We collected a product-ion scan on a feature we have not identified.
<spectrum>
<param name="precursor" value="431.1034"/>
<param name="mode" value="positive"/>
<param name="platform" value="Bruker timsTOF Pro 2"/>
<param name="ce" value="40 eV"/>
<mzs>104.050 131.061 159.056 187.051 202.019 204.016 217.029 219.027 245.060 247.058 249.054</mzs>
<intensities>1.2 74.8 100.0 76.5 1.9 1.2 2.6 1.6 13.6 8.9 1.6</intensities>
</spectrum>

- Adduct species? [M+H]+
- State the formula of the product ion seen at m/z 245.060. C11H15Cl2N2+
- Suggest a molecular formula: C21H20Cl2N4O2
- Enter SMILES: O=C(Cn1c(=O)cnc2ccccc21)N1CCCN(c2ccc(Cl)c(Cl)c2)CC1
